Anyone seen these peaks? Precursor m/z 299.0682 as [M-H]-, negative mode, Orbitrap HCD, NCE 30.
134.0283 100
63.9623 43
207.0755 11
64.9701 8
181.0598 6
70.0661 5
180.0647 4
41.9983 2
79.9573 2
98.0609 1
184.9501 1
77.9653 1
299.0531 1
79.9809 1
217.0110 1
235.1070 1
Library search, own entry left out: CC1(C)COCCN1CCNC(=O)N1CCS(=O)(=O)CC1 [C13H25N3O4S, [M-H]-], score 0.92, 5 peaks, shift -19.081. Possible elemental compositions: C10H15F3N2O3S (-0.2 ppm), C16H8N6O (-1.6 ppm), C12H16ClF3O3 (+4.9 ppm); 25 CHNOPSFCl formulas within 5 ppm. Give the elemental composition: C10H15F3N2O3S. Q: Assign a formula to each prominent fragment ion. 207.0755 C8H10F3N2O-; 181.0598 C6H8F3N2O-; 134.0283 C4H8NO2S-; 64.9701 HO2S-; 63.9623 O2S-. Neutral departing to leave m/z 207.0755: C2H4O2S. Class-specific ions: 41.9983 = cyanate. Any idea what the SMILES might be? O=C(NCC1(C(F)(F)F)CC1)N1CCS(=O)(=O)CC1.
